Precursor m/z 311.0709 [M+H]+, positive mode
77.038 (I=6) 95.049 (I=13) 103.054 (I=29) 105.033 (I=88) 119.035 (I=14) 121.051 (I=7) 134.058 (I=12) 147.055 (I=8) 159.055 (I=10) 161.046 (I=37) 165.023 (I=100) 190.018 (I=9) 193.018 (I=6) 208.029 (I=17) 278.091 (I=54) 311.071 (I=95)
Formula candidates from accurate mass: C14H10N6OS (-0.2 ppm), C9H13F2N4O4P (-2.0 ppm), C10H13ClF2N4O3 (-2.6 ppm); 38 CHNOPSFCl formulas within 5 ppm
Which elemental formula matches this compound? C14H10N6OS
Formula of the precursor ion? C14H11N6OS+
Which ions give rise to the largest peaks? 165.023 C6H5N4S+, 159.055 C9H7N2O+, 119.035 C5H3N4+
Ring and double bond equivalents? 13
Suggested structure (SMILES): c1ccc(-c2nnc(CSc3ncnc4nc[nH]c34)o2)cc1
Instrument: Orbitrap ID-X
Which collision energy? merged NCE 20/30/60
